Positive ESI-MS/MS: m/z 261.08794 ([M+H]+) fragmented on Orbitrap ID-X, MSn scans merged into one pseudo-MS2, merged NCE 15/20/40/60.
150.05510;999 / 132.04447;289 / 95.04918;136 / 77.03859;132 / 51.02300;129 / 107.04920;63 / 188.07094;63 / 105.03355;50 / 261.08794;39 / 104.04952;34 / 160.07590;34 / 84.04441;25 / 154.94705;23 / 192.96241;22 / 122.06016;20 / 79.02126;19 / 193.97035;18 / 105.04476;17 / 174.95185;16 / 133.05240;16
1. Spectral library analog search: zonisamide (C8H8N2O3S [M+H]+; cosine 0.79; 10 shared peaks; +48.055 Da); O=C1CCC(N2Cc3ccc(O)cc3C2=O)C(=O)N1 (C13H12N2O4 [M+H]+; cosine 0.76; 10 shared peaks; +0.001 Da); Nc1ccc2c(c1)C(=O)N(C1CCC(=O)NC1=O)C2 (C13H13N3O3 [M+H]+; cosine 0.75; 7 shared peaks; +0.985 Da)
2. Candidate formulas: C8H15F3N2O2S (+0.1 ppm), C6H18ClN4O3P (+0.6 ppm), C9H19F2O2PS (-1.8 ppm), C13H18ClFS (+1.9 ppm), C13H12N2O4 (+3.7 ppm); 14 CHNOPSFCl formulas within 5 ppm
3. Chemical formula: C13H12N2O4
4. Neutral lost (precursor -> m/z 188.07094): C2H3NO2
5. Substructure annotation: lactam; imide; phenol; benzene ring
6. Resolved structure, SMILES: N1(C2CCC(=O)NC2=O)Cc2cc(O)ccc2C1=O
